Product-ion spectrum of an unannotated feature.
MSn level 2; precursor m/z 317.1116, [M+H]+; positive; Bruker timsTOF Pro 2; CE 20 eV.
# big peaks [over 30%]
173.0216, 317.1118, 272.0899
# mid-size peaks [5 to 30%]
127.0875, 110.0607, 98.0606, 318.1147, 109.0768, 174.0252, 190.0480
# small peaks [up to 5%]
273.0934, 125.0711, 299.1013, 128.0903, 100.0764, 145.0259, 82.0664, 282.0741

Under [M+H]+, neutral M equals 317.1116 - 1.0073 = 316.1043 Da.
Accurate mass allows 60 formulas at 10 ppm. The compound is C14H15F3N2O3 (+2.7 ppm, 7 rings plus double bonds).
Formulas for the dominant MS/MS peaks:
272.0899 C13H13F3NO2+, loss of formamide (or NH3 + CO) (CH3NO)
190.0480 C8H7F3NO+, loss of C6H9NO2
173.0216 C8H4F3O+, loss of C6H12N2O2
127.0875 C6H11N2O+, loss of C8H5F3O2
98.0606 C5H8NO+, loss of C9H8F3NO2
Q: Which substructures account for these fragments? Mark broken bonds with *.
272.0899 *C1(O)CCN(C(=O)c2ccc(F)c(C(F)F)c2)CC1
190.0480 *N(*)C(=O)c1ccc(F)c(C(F)F)c1
173.0216 *C(=O)c1ccc(F)c(C(F)F)c1
127.0875 *N1CCC(*)(C(N)=O)CC1
Output: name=1-[3-(difluoromethyl)-4-fluorobenzoyl]-4-hydroxypiperidine-4-carboxamide; formula=C14H15F3N2O3; smiles=NC(=O)C1(O)CCN(C(=O)c2ccc(F)c(C(F)F)c2)CC1
